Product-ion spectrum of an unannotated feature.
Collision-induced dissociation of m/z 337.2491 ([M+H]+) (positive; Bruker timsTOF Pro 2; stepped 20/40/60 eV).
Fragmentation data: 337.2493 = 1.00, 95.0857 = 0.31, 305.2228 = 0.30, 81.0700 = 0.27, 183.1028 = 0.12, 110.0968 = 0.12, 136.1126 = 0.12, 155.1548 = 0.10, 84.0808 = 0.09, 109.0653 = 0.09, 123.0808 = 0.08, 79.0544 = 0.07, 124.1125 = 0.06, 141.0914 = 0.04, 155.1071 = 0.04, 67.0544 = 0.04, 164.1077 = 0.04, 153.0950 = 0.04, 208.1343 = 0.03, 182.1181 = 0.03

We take [M+H]+, so the intact neutral weighs 337.2491 - 1.0073 = 336.2418 Da.
Against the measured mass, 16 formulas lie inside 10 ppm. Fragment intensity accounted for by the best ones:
C12H32N8OS -0.5 ppm, 74%
C19H32N2O3 +1.6 ppm, 98%
C13H33N6O2P +4.6 ppm, 69%
C15H28N8O +9.6 ppm, 69%
C19H32N2O3 was retained as the molecular formula: +1.6 ppm, RDBE 5, best fragment agreement.
Formulas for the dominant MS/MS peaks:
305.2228 C18H29N2O2+, loss of methanol (CH4O)
183.1028 C10H15O3+, loss of C9H18N2
110.0968 C7H12N+, loss of C12H21NO3
95.0857 C7H11+, loss of C12H22N2O3
81.0700 C6H9+, loss of C13H24N2O3
For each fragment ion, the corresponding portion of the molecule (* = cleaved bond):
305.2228 *C(=O)CC1(CC(=O)N2CCC(N3CCCC3)CC2)CCCC1
183.1028 *C(=O)CC1(CC(=O)OC)CCCC1
95.0857 *CC1(C*)CCCC1
The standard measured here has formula C19H32N2O3 and structure C1CCCN1C1CCN(C(=O)CC2(CC(=O)OC)CCCC2)CC1.
